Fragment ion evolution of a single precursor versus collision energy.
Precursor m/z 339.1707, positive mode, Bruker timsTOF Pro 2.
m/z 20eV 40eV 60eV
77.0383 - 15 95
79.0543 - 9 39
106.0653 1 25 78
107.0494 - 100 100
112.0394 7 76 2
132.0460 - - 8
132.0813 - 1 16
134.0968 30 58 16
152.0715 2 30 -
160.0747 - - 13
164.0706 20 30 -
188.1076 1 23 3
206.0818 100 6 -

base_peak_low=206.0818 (C11H12NO3+); base_peak_high=107.0494 (C7H7O+)
{"adduct": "[M+H]+", "fragments": "206.0818 C11H12NO3+; 188.1076 C12H14NO+; 164.0706 C9H10NO2+; 160.0747 C10H10NO+; 152.0715 C8H10NO2+; 134.0968 C9H12N+; 132.0813 C9H10N+; 112.0394 C5H6NO2+", "formula": "C20H22N2O3", "smiles": "c1ccc2c(c1)N(C(=O)CCNC(=O)COc1ccccc1)CCC2"}
